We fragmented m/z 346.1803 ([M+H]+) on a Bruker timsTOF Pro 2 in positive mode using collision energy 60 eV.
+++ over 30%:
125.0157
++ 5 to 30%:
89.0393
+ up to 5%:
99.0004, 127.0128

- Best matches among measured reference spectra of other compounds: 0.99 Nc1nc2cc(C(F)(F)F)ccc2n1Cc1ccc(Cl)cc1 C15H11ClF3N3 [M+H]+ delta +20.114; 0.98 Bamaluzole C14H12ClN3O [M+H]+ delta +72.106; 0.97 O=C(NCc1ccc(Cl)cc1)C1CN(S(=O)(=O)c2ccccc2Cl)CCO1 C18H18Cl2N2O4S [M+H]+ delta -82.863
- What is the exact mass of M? 345.1720
- Formula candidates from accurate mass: C15H25ClFN5O (-0.4 ppm), C18H24ClN5 (+2.9 ppm), C16H28FN3S2 (+6.2 ppm); 47 CHNOPSFCl formulas within 10 ppm
- MolecularFormula: C18H24ClN5
- Elucidated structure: Clc1ccc(CN2CCC(NC3CCc4ncnn4C3)CC2)cc1
- Name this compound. 1-[(4-chlorophenyl)methyl]-N-{5H,6H,7H,8H-[1,2,4]triazolo[1,5-a]pyridin-6-yl}piperidin-4-amine
